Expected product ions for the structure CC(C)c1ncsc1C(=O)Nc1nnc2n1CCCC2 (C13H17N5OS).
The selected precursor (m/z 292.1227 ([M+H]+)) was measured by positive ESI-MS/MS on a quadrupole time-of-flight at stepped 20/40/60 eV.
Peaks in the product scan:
86.0068 0.02 C3H4NS+ / 99.0269 0.02 / 112.0221 0.14 C5H6NS+ / 113.0298 0.16 C5H7NS+ / 123.0306 0.17 C4H3N4O+ /
126.0378 0.02 C6H8NS+ / 128.0534 0.44 C6H10NS+ / 137.0464 0.04 C5H5N4O+ / 154.0326 0.07 C7H8NOS+ / 165.0777 1.00 C7H9N4O+ /
292.1234 0.58 C13H18N5OS+
Ion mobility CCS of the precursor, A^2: 169.3
